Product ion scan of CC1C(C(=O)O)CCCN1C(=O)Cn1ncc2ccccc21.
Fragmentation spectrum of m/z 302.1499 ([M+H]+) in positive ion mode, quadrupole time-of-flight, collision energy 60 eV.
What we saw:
131.0611 / 1000; 77.0389 / 739; 103.0547 / 504; 104.0497 / 491; 98.0964 / 36; 79.0548 / 34; 110.0963 / 33; 156.1029 / 33; 108.0824 / 30; 102.0470 / 29; 102.0331 / 27
CCS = 171.9
